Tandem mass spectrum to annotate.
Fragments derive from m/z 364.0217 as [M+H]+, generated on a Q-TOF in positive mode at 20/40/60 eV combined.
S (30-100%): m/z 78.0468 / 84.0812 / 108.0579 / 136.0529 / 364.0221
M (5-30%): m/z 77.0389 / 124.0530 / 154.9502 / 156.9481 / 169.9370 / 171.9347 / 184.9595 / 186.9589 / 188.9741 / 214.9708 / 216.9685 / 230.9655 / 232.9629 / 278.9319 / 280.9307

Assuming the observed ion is [M+H]+, M is 364.0217 - 1.0073 = 363.0144 Da.
The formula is C13H18BrNO4S (+1.2 ppm, RDBE 5).
Fragment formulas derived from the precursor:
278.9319 C8H8BrO4S+, loss of piperidine (C5H11N)
214.9708 C8H8BrO2+, loss of C5H11NO2S
184.9595 C7H6BrO+, loss of C6H13NO3S
169.9370 C6H3BrO+, loss of C7H16NO3S
154.9502 C6H4Br+, loss of C7H15NO4S
136.0529 C8H8O2+, loss of C5H11BrNO2S
108.0579 C7H8O+, loss of C6H11BrNO3S
84.0812 C5H10N+, loss of C8H9BrO4S; tetrahydropyridinium (piperidine type)
77.0389 C6H5+, loss of C7H14BrNO4S; phenyl
Here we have 1-(4-bromo-2,5-dimethoxybenzenesulfonyl)piperidine, C13H18BrNO4S, whose SMILES is COc1cc(S(=O)(=O)N2CCCCC2)c(OC)cc1Br.
